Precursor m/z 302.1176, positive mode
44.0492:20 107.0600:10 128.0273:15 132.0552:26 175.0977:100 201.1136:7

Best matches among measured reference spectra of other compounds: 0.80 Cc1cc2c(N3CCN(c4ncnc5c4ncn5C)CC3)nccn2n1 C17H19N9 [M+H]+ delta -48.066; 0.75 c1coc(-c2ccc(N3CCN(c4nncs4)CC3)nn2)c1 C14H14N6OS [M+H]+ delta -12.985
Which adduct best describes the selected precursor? [M+H]+
Formula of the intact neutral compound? C13H15N7S
Structure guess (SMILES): Cn1ccc2c(N3CCN(c4cnsn4)CC3)ncnc21
Instrument: Orbitrap ID-X
Collision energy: 60% (normalized)
